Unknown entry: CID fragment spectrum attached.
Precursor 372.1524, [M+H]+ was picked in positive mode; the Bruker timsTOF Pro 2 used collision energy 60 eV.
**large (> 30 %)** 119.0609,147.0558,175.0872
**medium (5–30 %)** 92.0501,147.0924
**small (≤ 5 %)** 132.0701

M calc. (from [M+H]+): 372.1524 - 1.0073 = 371.1451 Da
10 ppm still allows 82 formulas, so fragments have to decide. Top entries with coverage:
C15H17N9O3 -0.8 ppm, 100%
C20H19F2N3O2 +1.6 ppm, 100%
C14H21N5O7 +2.8 ppm, 100%
Fragment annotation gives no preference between C20H19F2N3O2 and C15H17N9O3; C20H19F2N3O2 is the formula (+1.6 ppm, RDBE 12).
Annotated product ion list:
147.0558 C8H7N2O+, loss of C12H13F2NO
119.0609 C7H7N2+, loss of C13H13F2NO2
ID: CCn1c(=O)n(CC(=O)N2CCc3c(F)ccc(F)c3C2)c2ccccc21  FORMULA: C20H19F2N3O2
